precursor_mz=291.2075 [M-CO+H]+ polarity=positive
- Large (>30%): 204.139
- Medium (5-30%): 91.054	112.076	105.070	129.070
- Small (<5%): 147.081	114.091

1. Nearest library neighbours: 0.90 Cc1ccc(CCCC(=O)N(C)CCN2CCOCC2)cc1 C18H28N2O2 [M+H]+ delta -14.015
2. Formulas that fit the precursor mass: C11H26N8OS (+0.3 ppm), C18H26N2O3 (+2.5 ppm), C11H23FN8O2 (+7.3 ppm); 17 CHNOPSFCl formulas within 10 ppm
3. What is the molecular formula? C18H26N2O3
4. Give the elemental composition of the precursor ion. C17H27N2O2+
5. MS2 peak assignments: 204.139 C13H18NO+, 147.081 C10H11O+, 129.070 C10H9+, 112.076 C6H10NO+, 105.070 C8H9+, 91.054 C7H7+
6. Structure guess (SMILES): CC(C)Cc1ccc(C(C)C(=O)N2CCC(O)(C(N)=O)C2)cc1
7. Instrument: Bruker timsTOF Pro 2
8. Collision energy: 40 eV
9. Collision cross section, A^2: 167.4
